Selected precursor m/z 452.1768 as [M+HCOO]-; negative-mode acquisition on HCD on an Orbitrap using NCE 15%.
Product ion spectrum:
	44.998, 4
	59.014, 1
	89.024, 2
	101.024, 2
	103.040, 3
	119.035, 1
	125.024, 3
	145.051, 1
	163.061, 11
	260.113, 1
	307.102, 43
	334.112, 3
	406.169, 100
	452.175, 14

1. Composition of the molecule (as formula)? C17H29NO10
2. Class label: Organic oxygen compounds > Organooxygen compounds > Carbohydrates and carbohydrate conjugates
3. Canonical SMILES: C1(OCC2OC(OC(C#N)C(C)C)C(O)C(O)C2O)OC(C)C(O)C(O)C1O
